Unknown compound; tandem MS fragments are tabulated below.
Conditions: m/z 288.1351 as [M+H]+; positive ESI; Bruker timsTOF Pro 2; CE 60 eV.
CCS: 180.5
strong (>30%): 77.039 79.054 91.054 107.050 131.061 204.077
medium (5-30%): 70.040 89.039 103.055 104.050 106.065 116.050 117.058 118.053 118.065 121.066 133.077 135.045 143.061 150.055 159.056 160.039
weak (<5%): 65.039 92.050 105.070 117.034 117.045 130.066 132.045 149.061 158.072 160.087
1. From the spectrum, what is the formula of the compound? C15H17N3O3
2. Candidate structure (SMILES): Cc1cc(C(=O)OCC2CCCO2)ccc1-n1cncn1
3. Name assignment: (oxolan-2-yl)methyl 3-methyl-4-(1H-1,2,4-triazol-1-yl)benzoate
